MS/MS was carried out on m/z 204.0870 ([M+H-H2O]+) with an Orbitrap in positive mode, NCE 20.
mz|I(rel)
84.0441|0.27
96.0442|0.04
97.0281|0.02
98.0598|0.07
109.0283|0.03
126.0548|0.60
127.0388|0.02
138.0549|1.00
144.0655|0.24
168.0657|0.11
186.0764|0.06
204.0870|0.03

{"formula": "C8H15NO6", "fragments": "138.0549 C7H8NO2+; 126.0548 C6H8NO2+; 84.0441 C4H6NO+", "rdbe": "2", "groups": "amide; alcohol", "smiles": "CC(=O)NC1C(O)OC(CO)C(O)C1O", "reported_from": "Homo sapiens, Escherichia coli and others"}
